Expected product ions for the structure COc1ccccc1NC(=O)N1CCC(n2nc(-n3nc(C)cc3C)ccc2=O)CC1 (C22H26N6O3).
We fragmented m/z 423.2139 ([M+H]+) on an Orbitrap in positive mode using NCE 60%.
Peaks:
large [above 30% of base peak]: [191.093]
medium [5-30%]: [67.054 133.040 161.071 229.109 300.146]
small [below 5%]: [84.081 97.076 110.060 133.076 201.114 272.115]
